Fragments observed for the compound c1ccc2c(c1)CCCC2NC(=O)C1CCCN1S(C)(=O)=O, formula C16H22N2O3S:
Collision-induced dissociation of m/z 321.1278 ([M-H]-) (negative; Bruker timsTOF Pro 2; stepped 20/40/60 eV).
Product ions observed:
63.9625 = 12 [O2S-]; 78.9866 = 55 [CH3O2S-]; 111.0566 = 2 [C5H7N2O-]; 113.0726 = 100 [C5H9N2O-]; 243.1494 = 75 [C15H19N2O-]; 321.1278 = 12 [C16H21N2O3S-]
CCS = 174.6
